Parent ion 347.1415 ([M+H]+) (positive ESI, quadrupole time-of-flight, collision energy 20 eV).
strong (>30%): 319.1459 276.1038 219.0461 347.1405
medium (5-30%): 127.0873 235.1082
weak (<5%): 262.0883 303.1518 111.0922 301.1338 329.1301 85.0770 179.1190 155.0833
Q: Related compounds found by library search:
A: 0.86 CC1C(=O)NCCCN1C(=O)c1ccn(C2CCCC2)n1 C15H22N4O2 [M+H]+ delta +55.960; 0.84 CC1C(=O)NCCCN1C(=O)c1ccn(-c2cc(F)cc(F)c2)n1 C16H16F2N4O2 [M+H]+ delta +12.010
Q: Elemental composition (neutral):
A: C18H19FN2O4
Q: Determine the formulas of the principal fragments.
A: 319.1459 C17H20FN2O3+, 276.1038 C15H15FNO3+, 219.0461 C12H8FO3+
Q: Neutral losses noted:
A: CO (carbon monoxide) to 319.1459
Q: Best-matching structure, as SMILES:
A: CC1C(=O)NCCCN1C(=O)c1ccc(COc2ccc(F)cc2)o1
